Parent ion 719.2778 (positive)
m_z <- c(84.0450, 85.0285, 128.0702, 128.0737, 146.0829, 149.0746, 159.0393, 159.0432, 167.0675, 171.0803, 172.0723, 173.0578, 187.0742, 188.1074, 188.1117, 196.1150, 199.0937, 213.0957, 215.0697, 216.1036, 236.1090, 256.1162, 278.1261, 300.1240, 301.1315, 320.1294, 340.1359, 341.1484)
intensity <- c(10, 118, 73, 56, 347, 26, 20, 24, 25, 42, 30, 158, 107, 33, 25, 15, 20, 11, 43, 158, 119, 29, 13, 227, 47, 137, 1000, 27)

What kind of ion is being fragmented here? [2M+H]+
Neutral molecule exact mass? 359.1344
Identify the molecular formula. C17H20F3NO4
Functional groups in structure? carboxylic acid, amide, benzene ring, morpholine, trifluoromethyl
Molecular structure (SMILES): c1cccc(C(C)CC(=O)N2CCOC(CC(=O)O)C2)c1C(F)(F)F
MS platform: Bruker timsTOF Pro 2
Which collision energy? 60 eV
CCS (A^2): 245.5
